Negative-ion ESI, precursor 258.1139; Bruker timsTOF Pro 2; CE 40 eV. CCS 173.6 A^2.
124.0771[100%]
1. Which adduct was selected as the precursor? [M-H]-
2. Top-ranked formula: C15H17NO3
3. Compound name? 3-[({[1,1'-bi(cyclopropane)]-2-yl}formamido)methyl]benzoic acid
4. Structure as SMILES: O=C(O)c1cccc(CNC(=O)C2CC2C2CC2)c1
